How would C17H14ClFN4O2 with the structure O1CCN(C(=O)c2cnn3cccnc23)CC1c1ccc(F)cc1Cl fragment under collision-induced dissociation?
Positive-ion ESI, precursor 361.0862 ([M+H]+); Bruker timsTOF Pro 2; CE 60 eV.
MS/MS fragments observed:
# peak_mz	relative abundance	label
146.035	999	C7H4N3O+
118.041	288
91.030	91
